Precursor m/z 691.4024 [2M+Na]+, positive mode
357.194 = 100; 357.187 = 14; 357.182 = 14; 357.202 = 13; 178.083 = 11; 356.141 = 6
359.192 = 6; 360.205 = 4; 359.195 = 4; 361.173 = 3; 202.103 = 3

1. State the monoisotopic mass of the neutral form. 334.2057
2. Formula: C19H27FN2O2
3. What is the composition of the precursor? C38H54F2N4NaO4+
4. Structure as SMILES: CC(NC(=O)N(Cc1ccccc1F)C1CCC1)C1CCOCC1
5. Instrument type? Bruker timsTOF Pro 2
6. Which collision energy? 60 eV
7. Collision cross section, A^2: 259.5
